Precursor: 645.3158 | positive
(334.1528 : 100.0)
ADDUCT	[2M+Na]+
FORMULA	C18H21N3O2
FRAGMENTS	334.1528 C18H21N3NaO2+
INSTRUMENT	Bruker timsTOF Pro 2
COLLISION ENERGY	stepped 20/40/60 eV
CCS	242.7
